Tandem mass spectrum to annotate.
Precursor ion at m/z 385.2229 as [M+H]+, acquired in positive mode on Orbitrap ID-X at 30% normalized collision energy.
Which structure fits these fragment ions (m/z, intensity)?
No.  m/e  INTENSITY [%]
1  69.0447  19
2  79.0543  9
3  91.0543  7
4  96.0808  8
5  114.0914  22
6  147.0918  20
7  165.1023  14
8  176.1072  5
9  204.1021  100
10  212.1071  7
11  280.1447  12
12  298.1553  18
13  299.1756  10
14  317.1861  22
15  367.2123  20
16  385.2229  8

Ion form [M+H]+; neutral M computed as 385.2229 - 1.0073 = 384.2156.
Neutral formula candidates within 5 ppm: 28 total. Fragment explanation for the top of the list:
C16H29ClN8O +0.9 ppm, 98%
C15H29N8O2P +1.3 ppm, 98%
C21H28N4O3 -1.3 ppm, 100%
C14H25FN10O2 +2.7 ppm, 98%
C21H28N4O3 was retained as the molecular formula: -1.3 ppm, RDBE 10, best fragment agreement.
Breaking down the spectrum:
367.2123 C21H27N4O2+, loss of water (H2O)
317.1861 C18H25N2O3+, loss of C3H4N2
204.1021 C12H14NO2+, loss of C9H15N3O
147.0918 C9H11N2+, loss of C12H18N2O3
114.0914 C6H12NO+, loss of C15H17N3O2
Hence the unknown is O=C(c1ccc(CNC2CC(Cn3cccn3)CC2O)cc1)N1CCOCC1, corresponding to C21H28N4O3.
